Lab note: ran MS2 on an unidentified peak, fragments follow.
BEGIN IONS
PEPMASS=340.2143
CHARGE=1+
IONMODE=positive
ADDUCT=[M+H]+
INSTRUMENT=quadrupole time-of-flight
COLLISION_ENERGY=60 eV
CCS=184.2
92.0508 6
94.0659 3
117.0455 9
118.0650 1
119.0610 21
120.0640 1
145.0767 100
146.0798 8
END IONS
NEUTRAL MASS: 339.2059
PRECURSOR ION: C19H26N5O+
FRAGMENTS: 145.0767 C9H9N2+; 119.0610 C7H7N2+; 117.0455 C7H5N2+
FORMULA: C19H25N5O
RDBE: 10
GROUPS: urea, pyridine, imidazole
SMILES: c1cc(C)n2cc(CNC(=O)NC(C)CCc3cccn3C)nc2c1
